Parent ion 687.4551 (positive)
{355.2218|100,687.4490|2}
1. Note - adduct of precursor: [2M+Na]+
2. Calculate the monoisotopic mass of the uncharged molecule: 332.2325
3. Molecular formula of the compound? C17H28N6O
4. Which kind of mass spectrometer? Bruker timsTOF Pro 2
5. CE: stepped 20/40/60 eV
6. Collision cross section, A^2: 268.2
